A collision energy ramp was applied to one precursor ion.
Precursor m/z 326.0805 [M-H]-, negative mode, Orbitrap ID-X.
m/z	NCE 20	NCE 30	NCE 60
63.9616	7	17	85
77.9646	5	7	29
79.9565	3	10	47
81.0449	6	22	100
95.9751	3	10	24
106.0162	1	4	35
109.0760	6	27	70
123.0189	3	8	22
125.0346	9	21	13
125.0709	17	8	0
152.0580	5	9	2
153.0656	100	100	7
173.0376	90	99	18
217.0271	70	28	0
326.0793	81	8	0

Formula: C13H17N3O5S
Smiles: CCN1C=C(C(=O)OCc2c(C)noc2C)C(C)=NS1(=O)=O
Name: (3,5-DIMETHYL-4-ISOXAZOLYL)METHYL 2-ETHYL-5-METHYL-2H-1,2,6-THIADIAZINE-4-CARBOXYLATE 1,1-DIOXIDE
